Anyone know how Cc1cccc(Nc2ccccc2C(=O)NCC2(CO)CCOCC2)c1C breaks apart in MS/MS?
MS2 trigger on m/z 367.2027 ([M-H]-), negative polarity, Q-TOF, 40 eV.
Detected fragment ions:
m/z (Th):
113.0610, 194.0970, 196.1134, 221.1086, 222.0919, 239.1191, 251.1189, 367.2021
int:
23, 8, 100, 69, 5, 67, 24, 65
annotation:
C6H9O2-, C14H12N-, C14H14N-, C15H13N2-, C15H12NO-, C15H15N2O-, C16H15N2O-, C22H27N2O3-
CCS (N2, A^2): 205.1
